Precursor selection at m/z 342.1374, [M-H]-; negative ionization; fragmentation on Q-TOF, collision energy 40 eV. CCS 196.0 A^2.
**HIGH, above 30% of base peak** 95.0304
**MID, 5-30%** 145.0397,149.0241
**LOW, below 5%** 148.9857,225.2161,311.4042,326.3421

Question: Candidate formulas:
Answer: C17H18FN5O2 (+0.7 ppm), C17H26FNOS2 (+2.0 ppm), C12H18F5N5O (+4.4 ppm); 48 CHNOPSFCl formulas within 10 ppm
Question: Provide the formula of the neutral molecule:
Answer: C17H18FN5O2
Question: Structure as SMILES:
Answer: Cc1nccn1CCCNC(=O)c1nn(-c2ccccc2F)cc1O
